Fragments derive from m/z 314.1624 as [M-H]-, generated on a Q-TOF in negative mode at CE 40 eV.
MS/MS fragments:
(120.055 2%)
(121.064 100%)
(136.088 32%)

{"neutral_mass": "315.1695", "fragments": "136.088 C7H10N3-", "formula": "C16H21N5O2", "rdbe": "9", "smiles": "CCOc1ncccc1CNC(=O)Nc1ccc(N(C)C)nc1"}
